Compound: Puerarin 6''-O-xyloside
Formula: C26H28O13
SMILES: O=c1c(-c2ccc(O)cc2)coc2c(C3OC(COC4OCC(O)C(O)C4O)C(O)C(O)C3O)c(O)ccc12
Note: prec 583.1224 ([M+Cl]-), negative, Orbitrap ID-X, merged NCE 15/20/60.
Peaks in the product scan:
strong (>30%): 267.0652 295.0602 [C17H11O5-]
medium (5-30%): 547.1448 [C26H27O13-] 277.0500 [C17H9O4-]
weak (<5%): 307.0598 59.0136 [C2H3O2-] 295.0247
